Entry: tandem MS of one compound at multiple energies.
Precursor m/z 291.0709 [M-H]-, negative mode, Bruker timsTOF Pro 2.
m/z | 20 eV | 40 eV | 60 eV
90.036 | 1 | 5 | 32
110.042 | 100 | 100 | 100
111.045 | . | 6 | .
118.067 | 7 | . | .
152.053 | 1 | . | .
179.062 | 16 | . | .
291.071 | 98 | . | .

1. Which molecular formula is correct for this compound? C15H14ClFN2O
2. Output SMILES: O=C(CNCc1ccccc1Cl)Nc1cccc(F)c1
3. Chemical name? 2-{[(2-chlorophenyl)methyl]amino}-N-(3-fluorophenyl)acetamide
